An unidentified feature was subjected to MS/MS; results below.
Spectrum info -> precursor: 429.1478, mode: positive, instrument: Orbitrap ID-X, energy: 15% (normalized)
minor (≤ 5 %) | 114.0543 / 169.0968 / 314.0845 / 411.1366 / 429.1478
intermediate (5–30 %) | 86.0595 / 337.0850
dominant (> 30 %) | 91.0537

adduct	[M+H]+
neutral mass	428.1406
precursor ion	C22H25N2O5S+
fragments	337.0850 C15H17N2O5S+, 314.0845 C17H16NO3S+, 114.0543 C5H8NO2+, 91.0537 C7H7+, 86.0595 C4H8NO+
neutral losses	C7H8 (toluene) to 337.0850
diagnostic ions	91.0537 = benzyl/tropylium
formula	C22H24N2O5S
rdbe	12
groups	amide; sulfonamide; benzene ring; morpholine
smiles	CCN1C(C(=O)N2CCOCC2)=C(OCc2ccccc2)c2ccccc2S1(=O)=O
name	benzyl 2-ethyl-3-(4-morpholinylcarbonyl)-1,1-dioxido-2H-1,2-benzothiazin-4-yl ether
